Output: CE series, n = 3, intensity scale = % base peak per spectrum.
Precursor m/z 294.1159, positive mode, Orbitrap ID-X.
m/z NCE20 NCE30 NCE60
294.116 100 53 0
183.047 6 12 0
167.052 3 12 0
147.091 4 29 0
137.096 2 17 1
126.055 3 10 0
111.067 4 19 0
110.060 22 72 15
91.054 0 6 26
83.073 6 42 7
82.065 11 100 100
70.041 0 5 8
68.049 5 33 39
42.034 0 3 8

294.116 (C15H20NO3S+) dominates at low energy and 82.065 (C5H8N+) at high energy.
{"adduct": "[M+H]+", "fragments": "183.047 C9H11O2S+, 167.052 C9H11OS+, 111.067 C6H9NO+, 110.060 C6H8NO+, 91.054 C7H7+, 83.073 C5H9N+, 82.065 C5H8N+, 68.049 C4H6N+", "formula": "C15H19NO3S", "smiles": "o1nc(C)c(CS(=O)(=O)c2ccc(C(C)C)cc2)c1C"}
